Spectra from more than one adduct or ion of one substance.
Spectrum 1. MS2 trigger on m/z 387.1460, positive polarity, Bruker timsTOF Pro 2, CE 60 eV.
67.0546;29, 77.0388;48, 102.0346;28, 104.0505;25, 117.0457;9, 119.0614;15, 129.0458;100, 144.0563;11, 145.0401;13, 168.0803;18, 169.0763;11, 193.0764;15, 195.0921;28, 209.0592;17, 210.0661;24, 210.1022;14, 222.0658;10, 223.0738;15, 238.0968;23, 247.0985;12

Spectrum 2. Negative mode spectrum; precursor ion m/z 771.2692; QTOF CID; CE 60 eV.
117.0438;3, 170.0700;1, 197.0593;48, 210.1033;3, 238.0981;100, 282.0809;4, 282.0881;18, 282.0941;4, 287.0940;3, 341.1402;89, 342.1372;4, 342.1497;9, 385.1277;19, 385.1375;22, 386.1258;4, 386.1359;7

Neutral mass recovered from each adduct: 386.1387 from 387.1460 as [M+H]+, 386.1382 from 771.2692 as [2M-H]-.
1. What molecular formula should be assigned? C22H18N4O3
2. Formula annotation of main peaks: from the [2M-H]- precursor, 341.1402 C21H17N4O-
3. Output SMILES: O=C(O)C1CCC(c2nc3ccccc3c3nc(=O)c(-c4ccccc4)nn23)C1
